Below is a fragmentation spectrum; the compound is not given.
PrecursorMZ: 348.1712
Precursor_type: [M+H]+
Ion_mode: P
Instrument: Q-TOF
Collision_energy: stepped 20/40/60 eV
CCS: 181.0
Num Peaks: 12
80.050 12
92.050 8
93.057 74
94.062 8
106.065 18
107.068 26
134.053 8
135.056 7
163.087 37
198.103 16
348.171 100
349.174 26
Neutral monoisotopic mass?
347.1634
Fragment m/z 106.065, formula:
C7H8N+
The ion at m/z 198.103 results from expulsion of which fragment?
C9H10O2
Give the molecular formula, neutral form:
C21H21N3O2
Connectivity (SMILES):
CC(Oc1ccccc1)C(=O)N(Cc1ccncc1)Cc1cccnc1
